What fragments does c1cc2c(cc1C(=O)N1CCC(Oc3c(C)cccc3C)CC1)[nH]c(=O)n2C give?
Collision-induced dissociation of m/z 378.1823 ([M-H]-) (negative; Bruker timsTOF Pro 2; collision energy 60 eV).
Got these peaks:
data = [(256.1090,100,"C14H14N3O2-"),(215.0695,71),(214.0622,96,"C11H8N3O2-"),(202.0629,77,"C10H8N3O2-"),(160.0643,49),(146.0484,43,"C8H6N2O-"),(121.0659,13,"C8H9O-")]
Collision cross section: 207.4
